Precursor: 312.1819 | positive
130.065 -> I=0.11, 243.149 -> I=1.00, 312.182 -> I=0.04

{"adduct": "[M+H]+", "formula": "C17H21N5O", "fragments": "243.149 C15H19N2O+, 130.065 C9H8N+", "smiles": "CC(C)C(Cn1ccnn1)NC(=O)Cn1ccc2ccccc21", "instrument": "Orbitrap ID-X", "collision_energy": "20% (normalized)"}
